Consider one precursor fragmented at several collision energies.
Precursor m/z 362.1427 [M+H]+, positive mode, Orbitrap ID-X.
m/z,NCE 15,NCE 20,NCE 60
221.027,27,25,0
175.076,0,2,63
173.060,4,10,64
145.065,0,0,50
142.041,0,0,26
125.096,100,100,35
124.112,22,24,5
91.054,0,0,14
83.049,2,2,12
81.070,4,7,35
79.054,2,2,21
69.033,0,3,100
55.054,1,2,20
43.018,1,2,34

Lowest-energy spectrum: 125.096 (C8H13O+) on top. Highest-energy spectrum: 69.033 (C4H5O+) on top.
{"fragments": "221.027 C11H9O3S+; 145.065 C10H9O+; 142.041 C10H6O+; 125.096 C8H13O+; 124.112 C8H14N+; 91.054 C7H7+; 83.049 C5H7O+; 81.070 C6H9+", "formula": "C19H23NO4S", "smiles": "COc1ccc(S(=O)(=O)NC2(C)CCOC2C2CC2)c2ccccc12"}
